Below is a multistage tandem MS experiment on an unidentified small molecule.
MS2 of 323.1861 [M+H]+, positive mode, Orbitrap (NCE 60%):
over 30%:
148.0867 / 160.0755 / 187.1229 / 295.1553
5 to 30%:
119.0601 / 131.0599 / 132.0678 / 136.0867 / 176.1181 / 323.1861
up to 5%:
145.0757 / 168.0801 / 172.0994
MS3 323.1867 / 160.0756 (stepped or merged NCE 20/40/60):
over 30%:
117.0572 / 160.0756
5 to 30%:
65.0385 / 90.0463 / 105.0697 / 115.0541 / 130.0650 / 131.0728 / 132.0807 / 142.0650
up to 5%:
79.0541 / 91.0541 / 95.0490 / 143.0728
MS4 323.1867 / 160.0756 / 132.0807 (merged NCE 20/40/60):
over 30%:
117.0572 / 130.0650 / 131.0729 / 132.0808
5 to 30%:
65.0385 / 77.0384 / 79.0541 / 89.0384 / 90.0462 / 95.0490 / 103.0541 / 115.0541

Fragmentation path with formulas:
C19H23N4O+, minus C9H13N3 gives C10H10NO+, minus CO gives C9H10N+
Top-ranked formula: C19H22N4O
Inferred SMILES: O=c1cccc2n1CC1CC2CN(c2cc(C3CCC3)ncn2)C1
